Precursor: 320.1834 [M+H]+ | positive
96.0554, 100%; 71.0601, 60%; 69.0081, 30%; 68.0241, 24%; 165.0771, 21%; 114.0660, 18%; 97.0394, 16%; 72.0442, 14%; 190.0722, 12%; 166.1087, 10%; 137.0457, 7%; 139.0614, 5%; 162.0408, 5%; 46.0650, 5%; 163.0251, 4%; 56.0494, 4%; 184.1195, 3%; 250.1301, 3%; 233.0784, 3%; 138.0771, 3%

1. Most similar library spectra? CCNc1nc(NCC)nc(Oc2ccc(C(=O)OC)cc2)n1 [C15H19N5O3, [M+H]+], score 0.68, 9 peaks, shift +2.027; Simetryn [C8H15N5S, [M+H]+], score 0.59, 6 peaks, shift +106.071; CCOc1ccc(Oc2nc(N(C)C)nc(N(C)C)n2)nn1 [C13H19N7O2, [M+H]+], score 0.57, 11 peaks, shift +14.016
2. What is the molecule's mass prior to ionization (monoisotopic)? 319.1757
3. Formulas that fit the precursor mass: C14H21N7O2 (+1.4 ppm), C9H24F3N7S (-1.5 ppm), C14H29N3OS2 (+2.9 ppm), C11H25ClF3N5 (+3.3 ppm); 11 CHNOPSFCl formulas within 5 ppm
4. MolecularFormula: C14H21N7O2
5. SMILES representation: CCCOc1ccc(Oc2nc(NCC)nc(N(C)C)n2)nn1
6. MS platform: Orbitrap ID-X
7. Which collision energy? NCE 60
